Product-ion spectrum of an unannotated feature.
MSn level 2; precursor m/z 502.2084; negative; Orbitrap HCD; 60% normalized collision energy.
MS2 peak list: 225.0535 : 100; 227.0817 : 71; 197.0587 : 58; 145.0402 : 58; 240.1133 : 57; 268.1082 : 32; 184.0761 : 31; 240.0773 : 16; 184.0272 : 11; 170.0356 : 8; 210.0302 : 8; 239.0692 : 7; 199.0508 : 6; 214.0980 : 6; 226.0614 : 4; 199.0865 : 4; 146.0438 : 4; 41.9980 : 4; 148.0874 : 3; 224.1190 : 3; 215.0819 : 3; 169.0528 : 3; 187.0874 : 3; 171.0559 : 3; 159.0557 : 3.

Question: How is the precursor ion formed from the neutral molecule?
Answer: [M-H]-
Question: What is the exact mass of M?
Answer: 503.2169
Question: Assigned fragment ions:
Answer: 268.1082 C15H14N3O2-, 240.1133 C14H14N3O-, 240.0773 C13H10N3O2-, 227.0817 C13H11N2O2-, 210.0302 C11H4N3O2-, 184.0761 C12H10NO-, 170.0356 C9H4N3O-, 145.0402 C8H5N2O-
Question: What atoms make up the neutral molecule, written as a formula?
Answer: C27H29N5O5
Question: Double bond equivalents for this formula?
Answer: 16
Question: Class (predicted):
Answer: Benzodiazines
Question: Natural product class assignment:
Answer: Alkaloids / Anthranilic acid alkaloids / Quinazoline alkaloids
Question: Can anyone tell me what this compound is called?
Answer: Scequinadoline I
Question: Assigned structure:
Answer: CC(C)C1(O)NC(=O)C(CC2(O)c3ccccc3N3C(=O)C(C)(C)NC32)n2c1nc1ccccc1c2=O
